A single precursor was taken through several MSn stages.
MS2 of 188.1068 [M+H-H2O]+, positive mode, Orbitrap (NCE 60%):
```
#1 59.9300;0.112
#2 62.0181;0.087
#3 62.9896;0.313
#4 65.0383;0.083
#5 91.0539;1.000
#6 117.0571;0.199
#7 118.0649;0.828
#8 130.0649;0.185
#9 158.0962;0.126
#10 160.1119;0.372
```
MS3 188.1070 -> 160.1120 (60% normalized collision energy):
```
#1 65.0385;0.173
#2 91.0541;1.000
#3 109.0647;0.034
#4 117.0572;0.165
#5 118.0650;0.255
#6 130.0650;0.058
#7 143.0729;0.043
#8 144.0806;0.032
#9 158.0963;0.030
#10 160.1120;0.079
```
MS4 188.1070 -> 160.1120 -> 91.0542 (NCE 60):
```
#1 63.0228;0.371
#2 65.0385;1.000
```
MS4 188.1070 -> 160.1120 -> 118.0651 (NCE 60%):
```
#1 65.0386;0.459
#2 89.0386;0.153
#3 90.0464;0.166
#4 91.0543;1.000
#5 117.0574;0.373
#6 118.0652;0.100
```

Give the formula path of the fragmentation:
C12H14NO+ -(CO)-> C11H14N+ -(C4H7N)-> C7H7+
C12H14NO+ -(CO)-> C11H14N+ -(C3H6)-> C8H8N+
Suggest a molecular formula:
C12H15NO2
Which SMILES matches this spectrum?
O=C(O)Cc1ccccc1N1CCCC1
